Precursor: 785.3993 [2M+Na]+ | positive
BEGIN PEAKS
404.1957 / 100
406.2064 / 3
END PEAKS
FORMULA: C22H27N3O3
PRECURSOR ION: C44H54N6NaO6+
INSTRUMENT: Bruker timsTOF Pro 2
COLLISION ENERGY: 20 eV
CCS: 275.4
